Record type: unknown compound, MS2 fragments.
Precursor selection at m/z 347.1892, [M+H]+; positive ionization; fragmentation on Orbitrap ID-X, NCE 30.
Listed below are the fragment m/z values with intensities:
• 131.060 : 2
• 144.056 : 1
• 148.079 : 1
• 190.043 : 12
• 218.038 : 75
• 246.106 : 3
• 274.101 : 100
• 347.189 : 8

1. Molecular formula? C18H26N4OS
2. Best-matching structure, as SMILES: CCCCNc1nc(SCC(=O)NC(C)CC)nc2ccccc12
